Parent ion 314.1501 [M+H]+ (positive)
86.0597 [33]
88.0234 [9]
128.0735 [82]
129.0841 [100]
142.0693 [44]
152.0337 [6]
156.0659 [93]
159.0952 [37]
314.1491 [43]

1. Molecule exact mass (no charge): 313.1426
2. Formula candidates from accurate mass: C8H21FN7O3P (+0.2 ppm), C17H19N3O3 (+0.6 ppm), C14H26ClF2NS (-4.6 ppm), C10H24FN5OS2 (+7.0 ppm), C14H29Cl2NS (+9.7 ppm); 36 CHNOPSFCl formulas within 10 ppm
3. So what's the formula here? C17H19N3O3
4. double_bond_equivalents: 10
5. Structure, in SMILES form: CC(=O)N1CCOCC1C(=O)NCc1ccc2ncccc2c1
6. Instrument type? Bruker timsTOF Pro 2
7. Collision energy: 20 eV
8. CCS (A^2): 200.5
